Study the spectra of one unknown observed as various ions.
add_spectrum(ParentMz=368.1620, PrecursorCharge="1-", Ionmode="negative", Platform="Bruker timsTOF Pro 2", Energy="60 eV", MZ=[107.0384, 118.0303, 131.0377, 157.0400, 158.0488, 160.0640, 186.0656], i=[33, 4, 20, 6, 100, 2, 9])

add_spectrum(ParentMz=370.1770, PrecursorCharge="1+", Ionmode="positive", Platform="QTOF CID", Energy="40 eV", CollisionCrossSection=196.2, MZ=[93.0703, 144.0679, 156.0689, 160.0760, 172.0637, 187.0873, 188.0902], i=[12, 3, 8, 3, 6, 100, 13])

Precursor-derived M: 369.1693 from 368.1620 as [M-H]-, 369.1697 from 370.1770 as [M+H]+.
FORMULA: C20H23N3O4
FRAGMENTS: from the [M-H]- precursor, 186.0656 C10H8N3O-, 158.0488 C9H6N2O-, 157.0400 C9H5N2O-, 107.0384 C6H5NO-
SMILES: O=C(O)C12CCC(C(=O)NCc3ccn(-c4ccc(OC)cc4)n3)(CC1)C2
NAME: 4-({[1-(4-methoxyphenyl)-1H-pyrazol-3-yl]methyl}carbamoyl)bicyclo[2.2.1]heptane-1-carboxylic acid
